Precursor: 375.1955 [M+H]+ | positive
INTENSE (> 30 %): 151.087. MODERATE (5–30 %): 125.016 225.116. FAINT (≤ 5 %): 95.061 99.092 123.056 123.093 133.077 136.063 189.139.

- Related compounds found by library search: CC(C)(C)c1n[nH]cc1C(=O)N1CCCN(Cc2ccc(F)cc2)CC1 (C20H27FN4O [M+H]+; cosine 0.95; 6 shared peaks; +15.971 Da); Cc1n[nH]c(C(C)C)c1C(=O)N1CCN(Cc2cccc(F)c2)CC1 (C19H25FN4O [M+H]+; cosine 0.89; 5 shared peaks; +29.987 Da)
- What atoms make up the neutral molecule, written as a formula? C20H27ClN4O
- Fragment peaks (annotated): 225.116 C12H18ClN2+, 151.087 C8H11N2O+, 133.077 C8H9N2+, 125.016 C7H6Cl+, 123.093 C7H11N2+, 123.056 C6H7N2O+
- Are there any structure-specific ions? 125.016 = chlorobenzyl
- Structure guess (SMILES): Cc1n[nH]c(C(C)C)c1C(=O)N1CCCN(Cc2ccc(Cl)cc2)CC1
- Instrument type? Bruker timsTOF Pro 2
- CE: 40 eV
- CCS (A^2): 187.9
